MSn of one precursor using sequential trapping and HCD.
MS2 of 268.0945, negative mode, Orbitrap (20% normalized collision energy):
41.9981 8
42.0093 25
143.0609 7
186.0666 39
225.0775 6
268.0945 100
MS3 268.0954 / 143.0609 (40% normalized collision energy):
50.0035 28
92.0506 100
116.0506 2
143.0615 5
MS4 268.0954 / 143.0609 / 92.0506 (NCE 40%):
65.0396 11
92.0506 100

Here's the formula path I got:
C12H10N7O-, minus C3H3N5O gives C9H7N2-, minus C3HN gives C6H6N-
adduct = [M-H]-
formula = C12H11N7O
smiles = N(Cc1nn[nH]n1)C(=O)c1ccn(-c2ccccc2)n1
